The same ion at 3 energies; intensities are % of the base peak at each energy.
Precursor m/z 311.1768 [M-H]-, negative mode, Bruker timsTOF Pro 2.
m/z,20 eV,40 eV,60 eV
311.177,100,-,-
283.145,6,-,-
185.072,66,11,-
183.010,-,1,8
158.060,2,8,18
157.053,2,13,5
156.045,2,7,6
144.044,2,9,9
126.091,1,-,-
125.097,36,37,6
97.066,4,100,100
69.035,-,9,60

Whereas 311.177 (C19H23N2O2-) is the most intense fragment under gentle conditions, 97.066 (C6H9O-) prevails under harsh ones.
Fragments	185.072 C11H9N2O-; 158.060 C10H8NO-; 157.053 C10H7NO-; 125.097 C8H13O-; 97.066 C6H9O-; 69.035 C4H5O-
Formula	C19H24N2O2
Smiles	O=c1[nH]cc(CNCC2(C3(O)CCC3)CCC2)c2ccccc12
